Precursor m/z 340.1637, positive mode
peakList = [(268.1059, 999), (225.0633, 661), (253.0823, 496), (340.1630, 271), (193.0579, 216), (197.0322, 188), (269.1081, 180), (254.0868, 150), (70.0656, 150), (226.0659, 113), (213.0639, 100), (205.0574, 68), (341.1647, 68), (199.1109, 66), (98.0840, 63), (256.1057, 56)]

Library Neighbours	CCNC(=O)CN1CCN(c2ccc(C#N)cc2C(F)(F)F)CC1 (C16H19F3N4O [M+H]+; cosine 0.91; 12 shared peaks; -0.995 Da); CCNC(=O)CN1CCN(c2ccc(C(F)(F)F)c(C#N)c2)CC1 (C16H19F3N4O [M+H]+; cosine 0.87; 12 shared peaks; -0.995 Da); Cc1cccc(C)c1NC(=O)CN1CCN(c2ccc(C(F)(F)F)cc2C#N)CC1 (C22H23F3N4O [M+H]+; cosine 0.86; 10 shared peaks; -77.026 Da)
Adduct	[M+H]+
Candidate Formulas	C17H20F3N3O (+1.7 ppm), C15H25F3NO2P (-3.2 ppm), C11H25N5O5S (-3.6 ppm), C12H21N9OS (-7.5 ppm), C17H26ClN3S (+8.3 ppm); 41 CHNOPSFCl formulas within 10 ppm
Formula	C17H20F3N3O
Fragments	268.1059 C13H13F3N3+, 256.1057 C12H13F3N3+, 225.0633 C11H8F3N2+, 213.0639 C10H8F3N2+, 205.0574 C11H7F2N2+, 197.0322 C9H4F3N2+, 98.0840 C5H10N2+, 70.0656 C4H8N+
Rdbe	8
Smiles	N#Cc1cc(N2CCN(CC3CCOC3)CC2)ccc1C(F)(F)F
Instrument	Bruker timsTOF Pro 2
Collision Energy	40 eV
Ccs	178.4
